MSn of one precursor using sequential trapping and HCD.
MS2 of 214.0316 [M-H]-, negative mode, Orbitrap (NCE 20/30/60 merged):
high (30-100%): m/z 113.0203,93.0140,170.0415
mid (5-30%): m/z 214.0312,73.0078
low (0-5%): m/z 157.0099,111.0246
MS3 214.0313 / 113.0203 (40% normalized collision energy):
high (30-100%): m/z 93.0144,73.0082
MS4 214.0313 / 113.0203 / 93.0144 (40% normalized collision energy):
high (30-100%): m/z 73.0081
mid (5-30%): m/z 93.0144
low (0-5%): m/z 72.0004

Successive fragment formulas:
C9H6F2NO3-, minus C3H3NO3 gives C6H3F2-, minus FH gives C6H2F-
Based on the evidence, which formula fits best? C9H7F2NO3
In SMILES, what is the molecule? c1(F)cc(F)cc(C(=O)NCC(=O)O)c1
